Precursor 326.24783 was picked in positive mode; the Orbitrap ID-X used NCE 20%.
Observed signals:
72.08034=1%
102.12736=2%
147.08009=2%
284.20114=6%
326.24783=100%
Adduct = [M+H]+
Neutral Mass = 325.2406
Candidate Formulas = C22H31NO (0.0 ppm), C14H33ClFN5 (-0.9 ppm), C15H28FN7 (+4.7 ppm); 6 CHNOPSFCl formulas within 5 ppm
Formula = C22H31NO
Groups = phenol, tertiary amine, benzene ring
Smiles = Cc1ccc(O)c(C(CCN(C(C)C)C(C)C)c2ccccc2)c1
Name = tolterodine
